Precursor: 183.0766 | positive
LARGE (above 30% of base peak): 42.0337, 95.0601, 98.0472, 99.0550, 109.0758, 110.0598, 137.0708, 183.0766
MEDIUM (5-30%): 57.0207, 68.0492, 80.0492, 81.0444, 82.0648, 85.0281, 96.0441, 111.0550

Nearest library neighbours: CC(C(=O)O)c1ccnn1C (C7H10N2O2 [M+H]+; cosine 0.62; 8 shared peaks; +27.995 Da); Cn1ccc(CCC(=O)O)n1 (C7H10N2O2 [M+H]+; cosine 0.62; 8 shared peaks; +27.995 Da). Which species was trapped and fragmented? [M+H]+. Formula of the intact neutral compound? C8H10N2O3. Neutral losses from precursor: CH2O2 (formic acid (or H2O + CO)) to 137.0708. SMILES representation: Cn1cc(OC2(C(=O)O)CC2)cn1. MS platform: Orbitrap ID-X. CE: NCE 30%.
